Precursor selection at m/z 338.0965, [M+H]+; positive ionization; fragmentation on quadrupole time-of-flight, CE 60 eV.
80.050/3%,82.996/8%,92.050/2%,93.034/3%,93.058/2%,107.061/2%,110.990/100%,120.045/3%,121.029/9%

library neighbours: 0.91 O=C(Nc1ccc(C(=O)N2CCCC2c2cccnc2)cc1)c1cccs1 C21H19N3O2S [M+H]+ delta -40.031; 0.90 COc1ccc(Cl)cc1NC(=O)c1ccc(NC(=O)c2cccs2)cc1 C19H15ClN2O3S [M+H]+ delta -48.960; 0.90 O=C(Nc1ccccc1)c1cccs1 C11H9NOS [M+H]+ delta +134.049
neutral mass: 337.0885
formula: C18H15N3O2S
fragments: 120.045 C7H6NO+; 110.990 C5H3OS+; 82.996 C4H3S+; 80.050 C5H6N+
rdbe: 13
smiles: O=C(NCc1ccncc1)c1ccc(NC(=O)c2ccsc2)cc1
name: N-(4-{[(pyridin-4-yl)methyl]carbamoyl}phenyl)thiophene-3-carboxamide
